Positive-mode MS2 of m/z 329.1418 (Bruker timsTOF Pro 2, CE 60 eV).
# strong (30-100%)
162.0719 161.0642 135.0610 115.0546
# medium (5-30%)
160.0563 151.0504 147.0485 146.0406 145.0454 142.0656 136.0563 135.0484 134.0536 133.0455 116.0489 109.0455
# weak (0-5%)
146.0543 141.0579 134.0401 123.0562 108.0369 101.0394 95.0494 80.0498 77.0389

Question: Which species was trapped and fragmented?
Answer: [M+H]+
Question: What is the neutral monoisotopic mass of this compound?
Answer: 328.1336
Question: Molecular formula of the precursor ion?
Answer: C17H18FN4O2+
Question: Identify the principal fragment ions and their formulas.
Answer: 162.0719 C10H9FN+; 161.0642 C10H8FN+; 115.0546 C9H7+
Question: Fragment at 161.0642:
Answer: C10H8FN+
Question: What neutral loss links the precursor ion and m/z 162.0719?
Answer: C7H9N3O2
Question: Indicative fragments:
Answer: 109.0455 = fluorobenzyl
Question: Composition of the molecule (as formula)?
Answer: C17H17FN4O2
Question: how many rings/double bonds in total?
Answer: 11
Question: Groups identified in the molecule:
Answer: amide, benzene ring, indole, aryl fluoride
Question: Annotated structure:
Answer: Cc1n[nH]c(=O)c(C(=O)NCCc2c[nH]c3ccc(F)cc23)c1C
